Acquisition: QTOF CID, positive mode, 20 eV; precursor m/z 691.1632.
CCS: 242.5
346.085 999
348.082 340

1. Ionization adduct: [2M+H]+
2. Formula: C18H16ClNO4
